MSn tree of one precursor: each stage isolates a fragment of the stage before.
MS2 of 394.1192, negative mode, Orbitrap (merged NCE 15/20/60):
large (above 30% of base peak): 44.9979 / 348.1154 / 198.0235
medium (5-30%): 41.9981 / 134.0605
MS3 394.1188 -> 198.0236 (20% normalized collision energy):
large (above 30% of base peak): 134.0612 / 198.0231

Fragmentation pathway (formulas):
C16H20N5O5S- -(C8H12N4O2)-> C8H8NO3S-
adduct	[M+HCOO]-
formula	C15H19N5O3S
smiles	Cc1ccc(S(=O)(=O)N2CCCC2c2nncn2C)cc1C(N)=O
